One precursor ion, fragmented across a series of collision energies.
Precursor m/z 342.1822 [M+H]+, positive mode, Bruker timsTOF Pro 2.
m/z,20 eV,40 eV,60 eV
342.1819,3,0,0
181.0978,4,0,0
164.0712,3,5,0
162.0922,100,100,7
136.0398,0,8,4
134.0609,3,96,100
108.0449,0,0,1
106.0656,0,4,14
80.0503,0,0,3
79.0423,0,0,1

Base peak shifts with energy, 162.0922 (C10H12NO+) first, then 134.0609 (C8H8NO+) at the top of the ramp.
formula: C19H23N3O3
smiles: CCOc1nc(C)ccc1C(=O)NC1CCCOC1c1ccncc1
name: 2-ethoxy-6-methyl-N-[(2R,3S)-2-(pyridin-4-yl)oxan-3-yl]pyridine-3-carboxamide
